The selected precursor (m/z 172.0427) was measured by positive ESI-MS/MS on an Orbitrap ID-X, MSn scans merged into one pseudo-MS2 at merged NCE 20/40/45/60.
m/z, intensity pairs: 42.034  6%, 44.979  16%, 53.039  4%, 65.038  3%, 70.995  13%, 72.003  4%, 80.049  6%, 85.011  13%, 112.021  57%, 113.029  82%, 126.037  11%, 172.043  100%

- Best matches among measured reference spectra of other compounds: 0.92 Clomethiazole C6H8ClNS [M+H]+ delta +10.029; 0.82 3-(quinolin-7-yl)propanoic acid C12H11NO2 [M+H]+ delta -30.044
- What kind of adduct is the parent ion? [M+H]+
- Which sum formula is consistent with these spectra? C7H9NO2S
- PRECURSOR_FORMULA: C7H10NO2S+
- 2D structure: Cc1ncsc1CCC(=O)O
